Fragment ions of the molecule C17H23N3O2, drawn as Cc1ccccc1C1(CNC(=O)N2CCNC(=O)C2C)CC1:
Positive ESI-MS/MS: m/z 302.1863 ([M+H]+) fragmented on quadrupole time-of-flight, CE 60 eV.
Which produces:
MAJOR (above 30% of base peak) | 91.055 [C7H7+], 105.070 [C8H9+], 113.071 [C5H9N2O+], 115.055 [C9H7+], 117.070 [C9H9+]
MODERATE (5-30%) | 71.060 [C3H7N2+], 87.055 [C3H7N2O+], 103.055 [C8H7+], 127.055 [C10H7+], 128.062 [C10H8+], 129.070 [C10H9+], 130.077 [C10H10+]
MINOR (below 5%) | 70.065 [C4H8N+], 77.039 [C6H5+], 79.054 [C6H7+], 87.092 [C4H11N2+]
